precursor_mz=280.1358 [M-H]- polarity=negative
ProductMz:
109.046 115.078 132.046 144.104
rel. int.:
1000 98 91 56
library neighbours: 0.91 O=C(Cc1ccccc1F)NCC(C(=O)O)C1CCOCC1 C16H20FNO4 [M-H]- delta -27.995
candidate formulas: C8H20FN7OS (-1.2 ppm), C15H20FNO3 (+1.3 ppm), C13H20ClN5 (+8.4 ppm); 17 CHNOPSFCl formulas within 10 ppm
formula: C15H20FNO3
precursor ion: C15H19FNO3-
fragments: 144.104 C7H14NO2-, 115.078 C6H11O2-, 109.046 C7H6F-
rdbe: 6
groups: carboxylic acid, amide, benzene ring, aryl fluoride
smiles: CCC(CC)(CNC(=O)Cc1ccccc1F)C(=O)O
instrument: Bruker timsTOF Pro 2
collision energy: 60 eV
ccs: 168.0
